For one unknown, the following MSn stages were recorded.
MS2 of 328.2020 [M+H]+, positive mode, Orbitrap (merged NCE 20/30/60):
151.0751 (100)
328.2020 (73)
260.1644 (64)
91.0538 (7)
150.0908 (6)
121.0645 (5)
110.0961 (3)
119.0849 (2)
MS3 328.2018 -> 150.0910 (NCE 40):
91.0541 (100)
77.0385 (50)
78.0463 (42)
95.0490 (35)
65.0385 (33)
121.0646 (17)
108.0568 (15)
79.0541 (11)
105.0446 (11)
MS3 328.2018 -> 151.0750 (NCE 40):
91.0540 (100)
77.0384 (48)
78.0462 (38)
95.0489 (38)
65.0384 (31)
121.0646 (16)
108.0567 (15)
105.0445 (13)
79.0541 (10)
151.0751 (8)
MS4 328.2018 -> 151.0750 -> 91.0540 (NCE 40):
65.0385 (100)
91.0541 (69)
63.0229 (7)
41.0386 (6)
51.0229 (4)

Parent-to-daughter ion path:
C19H26N3O2+ -(C10H14N2O)-> C9H12NO+
C19H26N3O2+ -(C10H15N3)-> C9H11O2+ -(C2H4O2)-> C7H7+
1. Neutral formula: C19H25N3O2
2. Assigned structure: COc1cc(CN2C3CCC2CC(n2cccn2)C3)cc(OC)c1
